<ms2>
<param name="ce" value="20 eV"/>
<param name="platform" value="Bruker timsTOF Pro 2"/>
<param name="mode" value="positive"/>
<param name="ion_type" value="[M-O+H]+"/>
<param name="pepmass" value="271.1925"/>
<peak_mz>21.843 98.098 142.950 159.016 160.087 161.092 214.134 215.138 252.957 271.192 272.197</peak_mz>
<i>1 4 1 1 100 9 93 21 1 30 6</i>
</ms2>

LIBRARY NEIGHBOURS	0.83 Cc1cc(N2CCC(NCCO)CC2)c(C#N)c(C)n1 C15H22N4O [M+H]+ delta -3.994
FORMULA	C16H22N4O
FRAGMENTS	160.087 C9H10N3+
NAME	2-[cyclopropyl(methyl)amino]-N-methyl-N-[(1-methyl-1H-1,3-benzodiazol-2-yl)methyl]acetamide
SMILES	CN(Cc1nc2ccccc2n1C)C(=O)CN(C)C1CC1
